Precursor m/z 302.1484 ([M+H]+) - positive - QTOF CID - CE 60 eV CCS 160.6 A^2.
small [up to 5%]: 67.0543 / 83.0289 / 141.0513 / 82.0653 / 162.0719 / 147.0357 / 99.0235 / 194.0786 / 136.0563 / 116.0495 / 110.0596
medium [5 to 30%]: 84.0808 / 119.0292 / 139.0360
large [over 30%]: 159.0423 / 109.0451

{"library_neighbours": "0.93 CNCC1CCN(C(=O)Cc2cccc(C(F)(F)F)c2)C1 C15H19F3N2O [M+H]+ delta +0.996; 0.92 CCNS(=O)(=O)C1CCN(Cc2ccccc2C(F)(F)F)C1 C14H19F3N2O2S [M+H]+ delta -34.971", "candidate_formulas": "C8H23N5O5S (-2.9 ppm), C13H23ClF3NO (-3.0 ppm), C14H18F3N3O (+3.1 ppm), C7H15F4N9 (+8.2 ppm); 29 CHNOPSFCl formulas within 10 ppm", "formula": "C14H18F3N3O", "fragments": "159.0423 C8H6F3+; 109.0451 C7H6F+; 84.0808 C5H10N+", "groups": "secondary amine, urea, benzene ring, piperidine, trifluoromethyl", "name": "4-({[2-(trifluoromethyl)phenyl]methyl}amino)piperidine-1-carboxamide", "smiles": "NC(=O)N1CCC(NCc2ccccc2C(F)(F)F)CC1"}
